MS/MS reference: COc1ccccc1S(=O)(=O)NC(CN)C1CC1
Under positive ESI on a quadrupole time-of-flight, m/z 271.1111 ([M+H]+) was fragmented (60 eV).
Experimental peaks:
strong (>30%): 68.0499 69.0578 77.0393 84.0815
medium (5-30%): 67.0549 82.0660 92.0259
weak (<5%): 79.0551 83.0733 97.0108
Collision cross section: 161.3
